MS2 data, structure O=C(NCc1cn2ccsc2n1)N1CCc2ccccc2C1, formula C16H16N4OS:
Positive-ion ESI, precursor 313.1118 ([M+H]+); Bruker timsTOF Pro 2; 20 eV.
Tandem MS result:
180.0233 <100> [C7H6N3OS+] 137.0174 <35> [C6H5N2S+] 134.0970 <26> [C9H12N+] 313.1132 <8> [C16H17N4OS+] 160.0763 <2> [C10H10NO+]
Ion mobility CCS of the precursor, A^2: 176.4
